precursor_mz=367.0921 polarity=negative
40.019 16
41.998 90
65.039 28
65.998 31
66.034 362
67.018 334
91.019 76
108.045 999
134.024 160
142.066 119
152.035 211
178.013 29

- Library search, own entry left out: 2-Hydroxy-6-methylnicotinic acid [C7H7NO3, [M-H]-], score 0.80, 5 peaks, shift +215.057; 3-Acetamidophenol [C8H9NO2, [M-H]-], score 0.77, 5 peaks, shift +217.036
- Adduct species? [M+HCOO]-
- Formula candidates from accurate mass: C13H14F4N2O3 (-0.5 ppm), C10H21ClF2N2O3S (+2.9 ppm), C16H16F2N2OS (-3.9 ppm), C18H14N2O4 (-4.5 ppm); 39 CHNOPSFCl formulas within 5 ppm
- Which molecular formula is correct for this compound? C18H14N2O4
- Can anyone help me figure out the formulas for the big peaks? 152.035 C7H6NO3-, 134.024 C7H4NO2-, 108.045 C6H6NO-
- Seeing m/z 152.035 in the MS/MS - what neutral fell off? C12H9NO3
- Structural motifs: carboxylic acid; phenol; urea; benzene ring
- SMILES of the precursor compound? O=C(Nc1cc(O)cc(C(=O)O)c1)Nc1ccc2ccccc2c1
- Record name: FzM1.8
- MS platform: Orbitrap ID-X
- Collision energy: NCE 60%
